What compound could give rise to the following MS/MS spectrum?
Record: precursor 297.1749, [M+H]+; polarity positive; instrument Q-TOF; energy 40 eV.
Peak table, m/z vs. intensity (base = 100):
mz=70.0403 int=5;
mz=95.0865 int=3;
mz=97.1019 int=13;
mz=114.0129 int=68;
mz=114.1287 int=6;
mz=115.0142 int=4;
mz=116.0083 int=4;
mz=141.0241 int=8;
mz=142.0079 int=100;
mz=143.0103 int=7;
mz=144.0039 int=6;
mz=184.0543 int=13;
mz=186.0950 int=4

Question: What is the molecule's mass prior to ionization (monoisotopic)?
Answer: 296.1671
Question: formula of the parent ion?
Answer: C14H25N4OS+
Question: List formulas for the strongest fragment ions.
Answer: 186.0950 C9H16NOS+; 184.0543 C7H10N3OS+; 142.0079 C4H4N3OS+; 141.0241 C4H5N4S+; 114.1287 C7H16N+; 114.0129 C3H4N3S+; 97.1019 C7H13+; 70.0403 C2H4N3+
Question: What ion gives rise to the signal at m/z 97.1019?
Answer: C7H13+
Question: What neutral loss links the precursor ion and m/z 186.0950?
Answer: C5H9N3
Question: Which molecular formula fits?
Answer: C14H24N4OS
Question: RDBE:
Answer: 5
Question: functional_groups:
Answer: amide; thioether
Question: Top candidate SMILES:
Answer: CC(C)n1cnnc1SCC(=O)NCC1CCCCC1
Question: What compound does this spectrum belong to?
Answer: N-(cyclohexylmethyl)-2-{[4-(propan-2-yl)-4H-1,2,4-triazol-3-yl]sulfanyl}acetamide
